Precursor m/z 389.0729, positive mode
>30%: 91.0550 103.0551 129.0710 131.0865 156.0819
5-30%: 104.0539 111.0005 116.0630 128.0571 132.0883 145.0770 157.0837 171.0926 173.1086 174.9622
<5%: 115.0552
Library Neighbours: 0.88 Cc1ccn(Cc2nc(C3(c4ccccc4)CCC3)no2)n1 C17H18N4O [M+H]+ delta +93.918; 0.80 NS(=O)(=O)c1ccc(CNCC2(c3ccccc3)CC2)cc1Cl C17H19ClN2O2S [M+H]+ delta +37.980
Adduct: [M+H]+
Formula: C19H17ClN2O3S
Smiles: O=S(=O)(Cc1nc(C2(c3ccccc3)CCC2)no1)c1ccc(Cl)cc1
Instrument: Bruker timsTOF Pro 2
Collision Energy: 40 eV
Ccs: 188.3
